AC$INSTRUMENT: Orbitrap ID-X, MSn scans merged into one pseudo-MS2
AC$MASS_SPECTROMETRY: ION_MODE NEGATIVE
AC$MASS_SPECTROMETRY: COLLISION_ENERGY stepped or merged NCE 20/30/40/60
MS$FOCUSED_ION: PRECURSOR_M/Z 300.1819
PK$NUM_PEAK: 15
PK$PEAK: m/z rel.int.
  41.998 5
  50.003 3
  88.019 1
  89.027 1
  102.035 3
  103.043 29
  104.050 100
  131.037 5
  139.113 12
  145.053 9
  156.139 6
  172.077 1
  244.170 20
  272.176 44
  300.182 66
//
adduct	[M-H]-
neutral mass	301.1903
candidate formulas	C11H23F4N5 (+0.7 ppm), C16H23N5O (-3.6 ppm), C8H25ClFN9 (-4.6 ppm); 5 CHNOPSFCl formulas within 5 ppm
formula	C16H23N5O
groups	amide, benzene ring
smiles	c1cccc(NC(=O)CC(C)CC(C)(C)C)c1-c1nn[nH]n1
name	3,5,5-trimethyl-N-[2-(1H-tetraazol-5-yl)phenyl]hexanamide
